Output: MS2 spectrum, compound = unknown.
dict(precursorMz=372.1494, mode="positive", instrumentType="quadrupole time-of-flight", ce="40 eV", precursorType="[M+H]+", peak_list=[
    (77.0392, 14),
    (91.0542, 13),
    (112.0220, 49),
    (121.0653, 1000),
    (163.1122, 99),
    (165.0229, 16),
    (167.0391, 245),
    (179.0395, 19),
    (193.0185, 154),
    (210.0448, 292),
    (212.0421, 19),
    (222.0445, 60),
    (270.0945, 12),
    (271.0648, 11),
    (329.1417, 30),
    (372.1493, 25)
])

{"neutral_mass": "371.1416", "precursor_ion": "C18H22N5O2S+", "fragments": "222.0445 C8H8N5OS+, 210.0448 C7H8N5OS+, 193.0185 C7H5N4OS+, 167.0391 C6H7N4S+, 163.1122 C11H15O+, 121.0653 C8H9O+", "formula": "C18H21N5O2S", "rdbe": "11", "groups": "amide; benzene ring; thiazole", "name": "4-methyl-N-[(2-methyl-4-propoxyphenyl)methyl]-2-(4H-1,2,4-triazol-3-yl)-1,3-thiazole-5-carboxamide", "smiles": "CCCOc1ccc(CNC(=O)c2sc(-c3nnc[nH]3)nc2C)c(C)c1"}
